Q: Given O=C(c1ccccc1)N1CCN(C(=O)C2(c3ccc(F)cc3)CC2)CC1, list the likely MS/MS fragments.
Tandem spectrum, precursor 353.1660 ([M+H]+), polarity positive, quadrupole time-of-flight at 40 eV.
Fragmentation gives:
135.061	100	C9H8F+
115.055	22
105.034	21
133.046	10	C9H6F+
109.045	6	C7H6F+
77.039	5	C6H5+
